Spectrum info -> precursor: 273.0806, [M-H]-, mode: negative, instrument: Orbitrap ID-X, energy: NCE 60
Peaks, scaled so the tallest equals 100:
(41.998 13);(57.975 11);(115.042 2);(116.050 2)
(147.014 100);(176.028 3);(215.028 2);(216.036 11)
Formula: C13H14N4OS
Diagnostic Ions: 41.998 = cyanate
Smiles: O=C(Nc1snnc1-c1ccccc1)C1CCCN1
